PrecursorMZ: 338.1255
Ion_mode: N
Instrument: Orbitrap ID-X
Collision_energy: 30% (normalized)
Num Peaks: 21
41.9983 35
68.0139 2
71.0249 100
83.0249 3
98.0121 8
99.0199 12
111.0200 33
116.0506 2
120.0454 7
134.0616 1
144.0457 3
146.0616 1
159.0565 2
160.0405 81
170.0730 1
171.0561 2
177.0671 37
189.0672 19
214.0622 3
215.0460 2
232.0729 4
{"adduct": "[M-H]-", "neutral_mass": "339.1331", "precursor_ion": "C17H16N5O3-", "fragments": "177.0671 C9H9N2O2-, 160.0405 C9H6NO2-, 111.0200 C4H3N2O2-, 71.0249 C2H3N2O-, 41.9983 CNO-", "diagnostic_ions": "41.9983 = cyanate", "formula": "C17H17N5O3", "rdbe": "12", "groups": "amide; benzene ring", "smiles": "Cn1cccc1-c1noc(CNC(=O)CNC(=O)c2ccccc2)n1"}
